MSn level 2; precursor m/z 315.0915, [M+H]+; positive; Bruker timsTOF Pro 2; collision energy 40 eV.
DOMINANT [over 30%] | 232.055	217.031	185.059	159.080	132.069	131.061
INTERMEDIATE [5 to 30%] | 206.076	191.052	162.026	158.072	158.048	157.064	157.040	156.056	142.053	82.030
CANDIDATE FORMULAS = C15H14N4O2S (+1.5 ppm), C11H19FO7S (+2.1 ppm), C11H17ClF6O (-9.5 ppm); 63 CHNOPSFCl formulas within 10 ppm
FORMULA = C15H14N4O2S
FRAGMENTS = 232.055 C11H10N3OS+; 206.076 C10H12N3S+; 158.072 C9H8N3+
SMILES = c1ccccc1-n1ncc(SC)c1NC(=O)Cc1ccon1
